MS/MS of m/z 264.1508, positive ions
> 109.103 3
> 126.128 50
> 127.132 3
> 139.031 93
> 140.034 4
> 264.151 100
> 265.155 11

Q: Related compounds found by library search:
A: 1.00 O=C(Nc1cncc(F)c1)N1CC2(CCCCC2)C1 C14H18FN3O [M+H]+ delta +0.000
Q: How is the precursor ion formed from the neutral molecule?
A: [M+H]+
Q: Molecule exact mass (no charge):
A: 263.1434
Q: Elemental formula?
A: C14H18FN3O
Q: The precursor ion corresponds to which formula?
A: C14H19FN3O+
Q: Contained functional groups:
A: urea; pyridine; aryl fluoride
Q: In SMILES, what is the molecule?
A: O=C(Nc1ccc(F)nc1)N1CC2(CCCCC2)C1
Q: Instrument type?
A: Bruker timsTOF Pro 2
Q: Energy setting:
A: 20 eV
Q: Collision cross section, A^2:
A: 167.1
